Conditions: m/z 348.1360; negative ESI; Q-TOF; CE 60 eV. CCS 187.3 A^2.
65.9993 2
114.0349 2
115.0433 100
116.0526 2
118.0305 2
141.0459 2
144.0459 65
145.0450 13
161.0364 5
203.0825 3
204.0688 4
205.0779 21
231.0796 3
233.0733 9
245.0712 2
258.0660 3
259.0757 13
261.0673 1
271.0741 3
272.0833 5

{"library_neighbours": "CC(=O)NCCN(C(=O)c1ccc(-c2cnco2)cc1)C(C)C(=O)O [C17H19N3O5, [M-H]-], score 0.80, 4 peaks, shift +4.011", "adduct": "[M-H]-", "candidate_formulas": "C20H19N3O3 (+1.8 ppm), C15H19F4N3O2 (+5.5 ppm), C13H16FN9O2 (+6.2 ppm), C15H25F2N3S2 (-7.2 ppm); 65 CHNOPSFCl formulas within 10 ppm", "formula": "C20H19N3O3", "smiles": "CCCNC(=O)c1ccccc1NC(=O)c1ccc(-c2cnco2)cc1", "name": "4-(1,3-oxazol-5-yl)-N-[2-(propylcarbamoyl)phenyl]benzamide"}
